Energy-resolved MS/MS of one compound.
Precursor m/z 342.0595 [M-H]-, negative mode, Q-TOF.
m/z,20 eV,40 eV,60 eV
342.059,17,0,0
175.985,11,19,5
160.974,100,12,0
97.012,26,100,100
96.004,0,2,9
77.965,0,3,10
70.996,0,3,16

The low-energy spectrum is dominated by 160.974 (C5H5O2S2-), the high-energy spectrum by 97.012 (C5H5S-).
FRAGMENTS: 175.985 C5H6NO2S2-; 160.974 C5H5O2S2-; 97.012 C5H5S-; 77.965 NO2S-
FORMULA: C13H17N3O4S2
SMILES: Cc1ccsc1S(=O)(=O)NC(C(=O)O)c1c(C)nn(C)c1C
NAME: 2-(3-methylthiophene-2-sulfonamido)-2-(1,3,5-trimethyl-1H-pyrazol-4-yl)acetic acid
